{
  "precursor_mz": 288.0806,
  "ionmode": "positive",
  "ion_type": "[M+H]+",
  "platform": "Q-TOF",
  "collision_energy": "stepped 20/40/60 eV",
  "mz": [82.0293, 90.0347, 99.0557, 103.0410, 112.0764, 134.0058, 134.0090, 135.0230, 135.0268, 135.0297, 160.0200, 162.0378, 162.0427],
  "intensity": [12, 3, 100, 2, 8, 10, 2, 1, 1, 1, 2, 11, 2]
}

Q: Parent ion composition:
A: C14H14N3O2S+
Q: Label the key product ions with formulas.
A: 162.0378 C9H8NS+; 99.0557 C4H7N2O+; 82.0293 C4H4NO+
Q: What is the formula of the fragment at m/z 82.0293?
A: C4H4NO+
Q: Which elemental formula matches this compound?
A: C14H13N3O2S
Q: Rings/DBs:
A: 10
Q: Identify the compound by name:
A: 2-[(4-cyanophenyl)sulfanyl]-N-(3-methyl-1,2-oxazol-5-yl)propanamide
Q: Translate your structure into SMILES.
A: Cc1cc(NC(=O)C(C)Sc2ccc(C#N)cc2)on1
